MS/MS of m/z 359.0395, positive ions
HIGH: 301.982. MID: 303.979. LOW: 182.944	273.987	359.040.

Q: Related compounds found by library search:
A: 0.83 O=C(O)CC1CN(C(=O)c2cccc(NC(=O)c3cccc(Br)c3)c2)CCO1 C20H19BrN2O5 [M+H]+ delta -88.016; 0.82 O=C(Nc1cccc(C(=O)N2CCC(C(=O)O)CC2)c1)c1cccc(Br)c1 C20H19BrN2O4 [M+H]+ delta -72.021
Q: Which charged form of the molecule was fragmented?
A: [M+H]+
Q: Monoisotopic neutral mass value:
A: 358.0317
Q: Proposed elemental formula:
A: C17H15BrN2O2
Q: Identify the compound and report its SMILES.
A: O=C(Nc1cccc(C(=O)NC2CC2)c1)c1cccc(Br)c1
Q: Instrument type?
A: Bruker timsTOF Pro 2
Q: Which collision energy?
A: 20 eV
Q: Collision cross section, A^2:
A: 186.4
